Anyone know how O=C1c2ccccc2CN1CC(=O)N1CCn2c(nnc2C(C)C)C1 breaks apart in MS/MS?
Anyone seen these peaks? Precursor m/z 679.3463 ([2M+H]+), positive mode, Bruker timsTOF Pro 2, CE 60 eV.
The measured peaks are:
146.061;68  167.130;52  174.056;6  179.133;3  207.124;4  294.175;3
322.170;3  340.178;100
Ion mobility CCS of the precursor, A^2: 242.7
